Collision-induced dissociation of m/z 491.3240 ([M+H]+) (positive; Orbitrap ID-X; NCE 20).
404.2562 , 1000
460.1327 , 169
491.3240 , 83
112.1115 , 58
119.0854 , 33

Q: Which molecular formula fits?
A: C27H38N8O
Q: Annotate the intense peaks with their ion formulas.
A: 404.2562 C23H30N7+
Q: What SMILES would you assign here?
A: NC1CCC(Nc2nc(Nc3ccc(CN4CCOCC4)cc3)c3ncn(C4CCCC4)c3n2)CC1
Q: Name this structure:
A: FLT3-IN-3
